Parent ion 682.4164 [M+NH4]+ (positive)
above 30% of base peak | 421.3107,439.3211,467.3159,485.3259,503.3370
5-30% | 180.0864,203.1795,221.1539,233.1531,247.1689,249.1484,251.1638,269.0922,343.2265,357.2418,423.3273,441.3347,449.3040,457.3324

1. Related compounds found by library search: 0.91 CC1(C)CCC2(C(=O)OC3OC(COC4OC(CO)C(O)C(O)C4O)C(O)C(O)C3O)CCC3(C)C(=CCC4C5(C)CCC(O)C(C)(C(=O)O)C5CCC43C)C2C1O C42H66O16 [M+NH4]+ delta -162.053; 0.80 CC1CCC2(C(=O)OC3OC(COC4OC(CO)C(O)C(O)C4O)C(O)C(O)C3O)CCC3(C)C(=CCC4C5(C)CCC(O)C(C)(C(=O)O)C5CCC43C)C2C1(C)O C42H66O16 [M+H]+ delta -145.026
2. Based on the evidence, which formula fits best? C36H56O11
3. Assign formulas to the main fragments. 485.3259 C30H45O5+, 467.3159 C30H43O4+, 439.3211 C29H43O3+
4. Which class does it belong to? Lipids and lipid-like molecules > Prenol lipids > Triterpenoids
5. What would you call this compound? Ilexhainanoside D
6. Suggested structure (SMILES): CC1(C)CCC2(C(=O)OC3OC(CO)C(O)C(O)C3O)CCC3(C)C(=CCC4C5(C)CCC(O)C(C)(C(=O)O)C5CCC43C)C2C1O
7. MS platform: Orbitrap ID-X
8. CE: NCE 20%
